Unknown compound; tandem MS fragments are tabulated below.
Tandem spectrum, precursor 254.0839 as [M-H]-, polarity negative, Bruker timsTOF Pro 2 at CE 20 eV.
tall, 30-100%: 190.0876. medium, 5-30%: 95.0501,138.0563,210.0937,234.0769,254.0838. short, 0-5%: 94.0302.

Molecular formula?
C12H14FNO4
Which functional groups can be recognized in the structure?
carboxylic acid; amide; pyrrolidine; furan
Molecular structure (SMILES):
Cc1cc(C)c(C(=O)N2CCC(F)(C(=O)O)C2)o1
Exam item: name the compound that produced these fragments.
1-(3,5-dimethylfuran-2-carbonyl)-3-fluoropyrrolidine-3-carboxylic acid
